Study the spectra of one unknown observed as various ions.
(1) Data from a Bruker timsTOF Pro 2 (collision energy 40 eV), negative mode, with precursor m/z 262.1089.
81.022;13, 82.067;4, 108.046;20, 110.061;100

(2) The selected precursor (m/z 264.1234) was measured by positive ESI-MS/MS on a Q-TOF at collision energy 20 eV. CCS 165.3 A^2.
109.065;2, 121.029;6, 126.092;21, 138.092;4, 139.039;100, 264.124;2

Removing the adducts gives 263.1162 from 262.1089 as [M-H]-; 263.1161 from 264.1234 as [M+H]+.
formula	C14H17NO4
fragments	from the [M-H]- precursor, 110.061 C6H8NO-; 108.046 C6H6NO-; 82.067 C5H8N-; 81.022 C4H3NO-
smiles	Cc1oc(CNC(=O)CC2C=CCC2)cc1C(=O)O
name	5-{[2-(cyclopent-2-en-1-yl)acetamido]methyl}-2-methylfuran-3-carboxylic acid
